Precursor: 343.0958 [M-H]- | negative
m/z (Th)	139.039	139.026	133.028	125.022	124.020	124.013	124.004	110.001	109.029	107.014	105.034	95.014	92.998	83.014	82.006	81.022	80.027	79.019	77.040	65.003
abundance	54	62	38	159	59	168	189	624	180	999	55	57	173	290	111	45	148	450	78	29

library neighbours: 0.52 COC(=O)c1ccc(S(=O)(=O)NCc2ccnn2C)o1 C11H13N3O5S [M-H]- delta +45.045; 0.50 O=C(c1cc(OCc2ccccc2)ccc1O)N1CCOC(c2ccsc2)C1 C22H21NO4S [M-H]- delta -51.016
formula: C14H20N2O6S
fragments: 110.001 C5H2O3-, 109.029 C6H5O2-, 107.014 C6H3O2-, 92.998 C5HO2-, 83.014 C4H3O2-, 82.006 C4H2O2-, 80.027 C5H4O-, 79.019 C5H3O-
name: methyl 5-{[3-(morpholin-4-yl)cyclobutyl]sulfamoyl}furan-2-carboxylate
smiles: COC(=O)c1ccc(S(=O)(=O)NC2CC(N3CCOCC3)C2)o1
instrument: Bruker timsTOF Pro 2
collision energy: 60 eV
ccs: 185.4
